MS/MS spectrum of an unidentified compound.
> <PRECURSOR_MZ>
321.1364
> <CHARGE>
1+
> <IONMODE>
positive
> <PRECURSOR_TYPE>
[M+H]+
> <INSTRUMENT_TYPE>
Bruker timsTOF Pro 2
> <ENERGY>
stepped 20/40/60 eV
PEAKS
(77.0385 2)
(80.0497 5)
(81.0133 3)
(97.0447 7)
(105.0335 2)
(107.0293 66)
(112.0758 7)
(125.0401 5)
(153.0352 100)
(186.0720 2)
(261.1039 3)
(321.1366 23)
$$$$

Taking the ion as [M+H]+, the neutral mass is 321.1364 - 1.0073 = 320.1291 Da.
Elemental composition C15H17FN4O3 (+2.0 ppm, RDBE 9), picked from 49 formulas within 10 ppm.
What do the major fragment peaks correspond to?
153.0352 C8H6FO2+, loss of C7H12N4O
125.0401 C7H6FO+, loss of C8H12N4O2
112.0758 C6H10NO+, loss of C9H8FN3O2
107.0293 C7H4F+, loss of C8H14N4O3
97.0447 C6H6F+, loss of C9H12N4O3
80.0497 C5H6N+, loss of C10H12FN3O3
Which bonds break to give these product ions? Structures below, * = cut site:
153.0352 *C(=O)c1ccc(CO)c(F)c1
125.0401 *c1ccc(CO)c(F)c1
107.0293 *Cc1ccc(*)cc1F
97.0447 *c1ccc(*)c(F)c1
Thus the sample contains {2-fluoro-4-[(3S,4S)-3-methoxy-4-(1H-1,2,3-triazol-4-yl)pyrrolidine-1-carbonyl]phenyl}methanol (C15H17FN4O3), drawn as COC1CN(C(=O)c2ccc(CO)c(F)c2)CC1c1c[nH]nn1.
